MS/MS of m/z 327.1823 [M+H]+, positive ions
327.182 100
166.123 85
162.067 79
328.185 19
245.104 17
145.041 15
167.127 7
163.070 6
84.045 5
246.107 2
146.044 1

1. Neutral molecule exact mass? 326.1743
2. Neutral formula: C18H22N4O2
3. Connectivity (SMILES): O=C(NC1CC(=O)N(C2CCCCC2)C1)c1cn2ccccc2n1
4. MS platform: Bruker timsTOF Pro 2
5. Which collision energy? 20 eV
6. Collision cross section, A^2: 188.4
